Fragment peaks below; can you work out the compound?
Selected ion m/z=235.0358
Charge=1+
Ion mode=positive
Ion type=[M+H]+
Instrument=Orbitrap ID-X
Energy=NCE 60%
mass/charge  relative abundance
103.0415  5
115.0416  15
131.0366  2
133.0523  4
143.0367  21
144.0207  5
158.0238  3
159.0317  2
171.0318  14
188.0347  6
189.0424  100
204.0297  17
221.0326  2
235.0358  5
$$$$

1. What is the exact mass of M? 234.0277
2. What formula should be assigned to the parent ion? C10H7N2O5+
3. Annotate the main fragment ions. 189.0424 C10H7NO3+; 188.0347 C10H6NO3+; 171.0318 C10H5NO2+; 158.0238 C9H4NO2+; 143.0367 C9H5NO+; 115.0416 C8H5N+
4. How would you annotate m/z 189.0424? C10H7NO3+
5. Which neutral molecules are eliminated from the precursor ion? NO2 (a nitro radical) to 189.0424
6. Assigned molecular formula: C10H6N2O5
7. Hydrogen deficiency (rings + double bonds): 9
8. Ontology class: Organoheterocyclic compounds > Quinolines and derivatives > Quinoline carboxylic acids
9. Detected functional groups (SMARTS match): carboxylic acid, nitro, benzene ring, pyridine
10. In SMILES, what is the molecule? O=C(O)c1c[nH]c2c([N+](=O)[O-])cccc2c1=O
